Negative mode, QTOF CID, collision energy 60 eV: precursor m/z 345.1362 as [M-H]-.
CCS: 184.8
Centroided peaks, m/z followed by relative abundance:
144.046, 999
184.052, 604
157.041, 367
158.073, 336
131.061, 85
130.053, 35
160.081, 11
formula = C20H18N4O2
smiles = COc1cccc2[nH]cc(CC(=O)Nc3cccc(-c4cn[nH]c4)c3)c12
